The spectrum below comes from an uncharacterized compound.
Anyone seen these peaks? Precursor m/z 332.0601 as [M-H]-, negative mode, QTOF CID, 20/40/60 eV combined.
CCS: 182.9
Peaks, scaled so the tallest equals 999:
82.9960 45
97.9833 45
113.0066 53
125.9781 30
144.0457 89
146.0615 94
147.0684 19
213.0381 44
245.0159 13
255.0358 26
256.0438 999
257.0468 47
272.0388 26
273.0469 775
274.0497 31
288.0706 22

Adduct [M-H]- -> M = 332.0601 + 1.0073 = 333.0674 Da
Of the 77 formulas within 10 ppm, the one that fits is C16H15NO5S (+0.8 ppm, RDBE 10).
Main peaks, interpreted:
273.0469 C14H11NO3S-, loss of C2H3O2
256.0438 C14H10NO2S-, loss of C2H4O3
146.0615 C9H8NO-, loss of C7H6O4S
144.0457 C9H6NO-, loss of C7H8O4S
113.0066 C5H5OS-, loss of C11H9NO4
Structural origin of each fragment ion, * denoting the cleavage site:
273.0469 *Oc1ccsc1C(=O)NC(*)c1ccc2c(c1)CCO2
256.0438 *c1ccsc1C(=O)NC(*)c1ccc2c(c1)CCO2
146.0615 *NC(*)c1ccc2c(c1)CCO2
144.0457 *NC(*)c1ccc2c(c1)CCO2
Structure: COc1ccsc1C(=O)NC(C(=O)O)c1ccc2c(c1)CCO2 (C16H15NO5S).
